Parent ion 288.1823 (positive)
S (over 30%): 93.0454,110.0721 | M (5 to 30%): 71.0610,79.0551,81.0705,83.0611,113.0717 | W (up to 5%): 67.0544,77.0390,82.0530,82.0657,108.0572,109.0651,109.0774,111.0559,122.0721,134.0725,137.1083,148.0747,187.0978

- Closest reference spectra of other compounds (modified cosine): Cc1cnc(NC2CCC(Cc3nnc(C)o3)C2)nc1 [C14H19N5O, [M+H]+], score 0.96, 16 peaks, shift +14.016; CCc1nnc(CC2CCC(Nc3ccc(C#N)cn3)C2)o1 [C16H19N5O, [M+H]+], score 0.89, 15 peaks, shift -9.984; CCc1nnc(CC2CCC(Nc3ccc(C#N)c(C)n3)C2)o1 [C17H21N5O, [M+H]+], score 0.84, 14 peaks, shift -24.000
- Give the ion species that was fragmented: [M+H]+
- Give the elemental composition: C15H21N5O
- Annotate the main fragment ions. 113.0717 C5H9N2O+; 110.0721 C5H8N3+; 93.0454 C5H5N2+; 83.0611 C4H7N2+; 81.0705 C6H9+
- Resolved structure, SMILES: CCc1nnc(CC2CCC(Nc3ncc(C)cn3)C2)o1
- Instrument: Bruker timsTOF Pro 2
- Collision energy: 60 eV
- CCS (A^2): 167.6
